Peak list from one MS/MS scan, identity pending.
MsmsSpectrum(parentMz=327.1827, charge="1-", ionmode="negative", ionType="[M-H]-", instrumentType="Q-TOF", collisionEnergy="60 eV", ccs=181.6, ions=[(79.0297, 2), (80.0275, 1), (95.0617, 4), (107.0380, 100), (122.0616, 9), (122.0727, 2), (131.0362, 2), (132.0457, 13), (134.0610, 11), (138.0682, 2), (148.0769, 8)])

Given [M-H]-, one obtains M = 327.1827 + 1.0073 = 328.1900 Da.
Mass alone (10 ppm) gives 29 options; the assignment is C18H24N4O2, error +0.2 ppm, RDBE 9.
How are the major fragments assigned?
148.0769 C9H10NO-, loss of C9H13N3O
134.0610 C8H8NO-, loss of C10H15N3O
132.0457 C8H6NO-, loss of C10H17N3O
122.0616 C7H8NO-, loss of C11H15N3O
95.0617 C5H7N2-, loss of C13H16N2O2
Matched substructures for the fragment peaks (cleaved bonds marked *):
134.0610 *C(*)Nc1cccc(OC)c1
132.0457 *C(*)Nc1cccc(OC)c1
122.0616 *Nc1cccc(OC)c1
95.0617 *c1n[nH]c(C)c1C
Verdict: COc1cccc(NC2CCN(C(=O)c3n[nH]c(C)c3C)CC2)c1 (formula C18H24N4O2).
